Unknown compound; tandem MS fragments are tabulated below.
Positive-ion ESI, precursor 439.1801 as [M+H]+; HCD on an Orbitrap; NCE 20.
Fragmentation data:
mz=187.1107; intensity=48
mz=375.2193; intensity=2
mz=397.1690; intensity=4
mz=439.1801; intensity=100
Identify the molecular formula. C23H26N4O3S
SMILES: c1(-c2cc(C)cc(C)c2)cc(NS(=O)(=O)c2ccc3c(c2)CCN(C(C)=O)CC3)n[nH]1
Common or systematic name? 3-acetyl-N-[3-(3,5-dimethylphenyl)-1H-pyrazol-5-yl]-2,3,4,5-tetrahydro-1H-3-benzazepine-7-sulfonamide
